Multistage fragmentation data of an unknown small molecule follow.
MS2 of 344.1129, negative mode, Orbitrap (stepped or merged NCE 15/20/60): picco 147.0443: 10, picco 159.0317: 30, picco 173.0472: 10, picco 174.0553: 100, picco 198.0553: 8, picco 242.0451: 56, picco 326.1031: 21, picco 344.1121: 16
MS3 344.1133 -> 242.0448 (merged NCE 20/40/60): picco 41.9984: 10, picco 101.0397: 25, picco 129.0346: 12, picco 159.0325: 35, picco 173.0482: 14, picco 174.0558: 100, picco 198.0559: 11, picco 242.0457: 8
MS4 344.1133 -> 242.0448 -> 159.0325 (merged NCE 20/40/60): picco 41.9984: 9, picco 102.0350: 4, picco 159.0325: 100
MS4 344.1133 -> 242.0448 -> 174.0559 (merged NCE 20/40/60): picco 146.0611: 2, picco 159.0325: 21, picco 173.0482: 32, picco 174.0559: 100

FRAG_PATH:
C18H18NO6- -(C5H10O2)-> C13H8NO4- -(C4H3O2)-> C9H5NO2-
C18H18NO6- -(C5H10O2)-> C13H8NO4- -(C3O2)-> C10H8NO2-
Adduct	[M-H]-
Formula	C18H19NO6
Smiles	c1ccc2c(c1)C(=O)C1(O)C(C(=O)OCC3CCCO3)=C(C)NC21O
